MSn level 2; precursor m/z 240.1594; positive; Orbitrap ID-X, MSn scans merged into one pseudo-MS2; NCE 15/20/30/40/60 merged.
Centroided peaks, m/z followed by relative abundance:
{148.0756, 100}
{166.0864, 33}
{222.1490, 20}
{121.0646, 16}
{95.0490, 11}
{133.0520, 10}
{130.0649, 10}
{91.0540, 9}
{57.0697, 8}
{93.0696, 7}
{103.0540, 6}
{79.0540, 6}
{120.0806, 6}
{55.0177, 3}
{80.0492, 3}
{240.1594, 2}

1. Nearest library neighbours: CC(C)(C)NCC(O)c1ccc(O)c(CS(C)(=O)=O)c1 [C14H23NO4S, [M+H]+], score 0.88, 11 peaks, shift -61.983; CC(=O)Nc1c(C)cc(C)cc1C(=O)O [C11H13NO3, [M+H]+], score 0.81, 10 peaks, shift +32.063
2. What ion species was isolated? [M+H]+
3. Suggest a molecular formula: C13H21NO3
4. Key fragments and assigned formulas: 222.1490 C13H20NO2+, 166.0864 C9H12NO2+, 148.0756 C9H10NO+
5. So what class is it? Benzenoids > Benzene and substituted derivatives > Benzyl alcohols
6. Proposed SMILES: CC(C)(C)NCC(O)c1ccc(O)c(CO)c1
7. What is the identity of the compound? Salbutamol
